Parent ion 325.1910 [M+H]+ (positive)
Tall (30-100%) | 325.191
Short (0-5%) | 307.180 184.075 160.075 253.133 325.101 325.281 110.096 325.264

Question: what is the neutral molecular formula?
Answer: C20H24N2O2
Question: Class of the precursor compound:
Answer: Cinchona alkaloids
Question: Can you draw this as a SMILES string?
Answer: C=CC1CN2CCC1CC2C(O)c1ccnc2ccc(OC)cc12
Question: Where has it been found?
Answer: Cinchona calisaya, Cinchona pubescens, Cinchona officinalis, Ciliosemina pedunculata and others
Question: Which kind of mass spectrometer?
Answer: Orbitrap ID-X
Question: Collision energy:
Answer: NCE 20%
